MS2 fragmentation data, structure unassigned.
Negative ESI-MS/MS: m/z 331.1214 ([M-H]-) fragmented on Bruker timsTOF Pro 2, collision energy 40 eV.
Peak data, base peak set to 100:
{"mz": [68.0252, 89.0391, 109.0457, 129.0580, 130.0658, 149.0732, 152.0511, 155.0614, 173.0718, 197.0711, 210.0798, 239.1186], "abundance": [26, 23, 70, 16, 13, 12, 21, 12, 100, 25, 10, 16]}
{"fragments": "109.0457 C7H6F-, 89.0391 C7H5-, 68.0252 C2H2N3-", "formula": "C16H17FN4O3", "smiles": "Cc1ccc(F)c(C(=O)NC2CC(C(=O)O)CC2n2ccnn2)c1"}
